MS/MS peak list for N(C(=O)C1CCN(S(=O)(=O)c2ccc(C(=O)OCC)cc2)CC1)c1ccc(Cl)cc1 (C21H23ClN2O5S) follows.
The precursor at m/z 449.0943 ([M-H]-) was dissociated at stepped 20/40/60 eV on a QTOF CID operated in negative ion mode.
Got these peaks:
449.0941 <100> C21H22ClN2O5S-; 228.0340 <55> C9H10NO4S-; 164.0717 <38>; 135.0328 <25>; 165.0560 <19>; 213.0231 <15> C9H9O4S-; 91.0427 <14> C6H5N-; 149.0608 <10> C9H9O2-; 126.0118 <9> C6H5ClN-; 92.0503 <4> C6H6N-
